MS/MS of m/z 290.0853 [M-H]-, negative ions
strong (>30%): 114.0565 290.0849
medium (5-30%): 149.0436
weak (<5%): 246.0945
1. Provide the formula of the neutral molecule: C15H17NO3S
2. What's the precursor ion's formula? C15H16NO3S-
3. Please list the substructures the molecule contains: carboxylic acid, amide, thioether, benzene ring, pyrrolidine
4. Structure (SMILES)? O=C(O)C1CCN(C(=O)C2SCCc3ccccc32)C1
5. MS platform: Bruker timsTOF Pro 2
6. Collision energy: 20/40/60 eV combined
7. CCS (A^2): 172.1
